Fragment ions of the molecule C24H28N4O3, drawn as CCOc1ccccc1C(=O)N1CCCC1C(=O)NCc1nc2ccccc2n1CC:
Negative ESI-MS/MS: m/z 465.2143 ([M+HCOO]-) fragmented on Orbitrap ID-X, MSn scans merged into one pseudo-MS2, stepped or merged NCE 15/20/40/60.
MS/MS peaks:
      m/z      Int. Annotation
-----------------------------
   41.998         7      CNO-
   44.998        75
  114.056         6
  117.046        36   C7H5N2-
  144.045        14   C9H6NO-
  144.057         5   C8H6N3-
  146.024         5  C8H4NO2-
  146.072        14   C8H8N3-
  172.076        12 C11H10NO-
  190.087         7 C11H12NO2-
  215.082        10 C12H11N2O2-
  243.125        15 C13H15N4O-
  271.156        10 C15H19N4O-
  276.114         5
  419.053         6
  419.209       100 C24H27N4O3-
